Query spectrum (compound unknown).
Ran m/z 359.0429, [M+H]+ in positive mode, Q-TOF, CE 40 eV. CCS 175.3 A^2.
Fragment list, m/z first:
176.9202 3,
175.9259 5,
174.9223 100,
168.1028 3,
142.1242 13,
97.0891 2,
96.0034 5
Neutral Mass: 358.0351
Formula: C14H19BrN2O2S
Smiles: CC1(C2CC2)CN(C(=O)NCc2ccc(Br)s2)CCO1
Name: N-[(5-bromothiophen-2-yl)methyl]-2-cyclopropyl-2-methylmorpholine-4-carboxamide
